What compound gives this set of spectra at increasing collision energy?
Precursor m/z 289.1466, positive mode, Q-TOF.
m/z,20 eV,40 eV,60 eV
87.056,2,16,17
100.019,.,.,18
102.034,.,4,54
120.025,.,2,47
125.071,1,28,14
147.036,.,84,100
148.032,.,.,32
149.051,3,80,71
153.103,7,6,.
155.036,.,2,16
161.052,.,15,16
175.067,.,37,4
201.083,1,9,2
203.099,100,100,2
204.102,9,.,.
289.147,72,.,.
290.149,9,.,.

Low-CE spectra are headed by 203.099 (C12H12FN2+); high-CE spectra are headed by 147.036 (C8H4FN2+).
ADDUCT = [M+H]+
FRAGMENTS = 203.099 C12H12FN2+; 175.067 C10H8FN2+; 161.052 C9H6FN2+; 149.051 C8H6FN2+; 147.036 C8H4FN2+; 125.071 C6H9N2O+; 120.025 C7H3FN+; 102.034 C7H4N+
FORMULA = C15H17FN4O
SMILES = N#Cc1ccc(N2CCC(N3CCNC3=O)CC2)c(F)c1
NAME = 3-fluoro-4-[4-(2-oxoimidazolidin-1-yl)piperidin-1-yl]benzonitrile
